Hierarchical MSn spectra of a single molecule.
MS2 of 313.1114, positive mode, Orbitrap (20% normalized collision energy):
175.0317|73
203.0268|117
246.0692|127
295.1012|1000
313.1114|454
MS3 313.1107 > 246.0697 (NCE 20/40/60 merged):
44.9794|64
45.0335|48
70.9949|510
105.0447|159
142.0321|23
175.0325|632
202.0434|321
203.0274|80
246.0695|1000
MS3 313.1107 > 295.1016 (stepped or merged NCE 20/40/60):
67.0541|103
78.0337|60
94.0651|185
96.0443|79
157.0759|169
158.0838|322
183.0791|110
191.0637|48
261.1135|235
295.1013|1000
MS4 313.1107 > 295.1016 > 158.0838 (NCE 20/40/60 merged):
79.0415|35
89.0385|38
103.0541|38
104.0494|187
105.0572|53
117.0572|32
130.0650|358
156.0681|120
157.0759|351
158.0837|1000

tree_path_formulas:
C16H17N4OS+ -(C4H5N)-> C12H12N3OS+
C16H17N4OS+ -(H2O)-> C16H15N4S+
- The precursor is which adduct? [M+H]+
- What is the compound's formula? C16H16N4OS
- Top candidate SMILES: O=C(Cc1csc(-c2ccccn2)n1)NCCn1cccc1
